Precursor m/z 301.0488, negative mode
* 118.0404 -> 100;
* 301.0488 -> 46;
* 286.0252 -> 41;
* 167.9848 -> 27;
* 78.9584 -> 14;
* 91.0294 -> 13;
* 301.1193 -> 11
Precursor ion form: [M-H]-
Neutral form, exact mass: 302.0571
Candidate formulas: C15H6N6O2 (+2.8 ppm), C14H11ClN4O2 (-3.2 ppm), C7H10F4N6OS (-4.0 ppm); 37 CHNOPSFCl formulas within 5 ppm
Based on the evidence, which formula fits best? C14H11ClN4O2
What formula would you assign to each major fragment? 286.0252 C13H7ClN4O2-, 167.9848 C7H3ClNO2-, 118.0404 C6H4N3-
In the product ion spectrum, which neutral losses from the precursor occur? CH3 (a methyl radical) to 286.0252
Propose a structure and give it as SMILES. COc1ccc(NC(=O)c2ccc3nccn3n2)cc1Cl
MS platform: Orbitrap ID-X
CE: NCE 20/30/60 merged
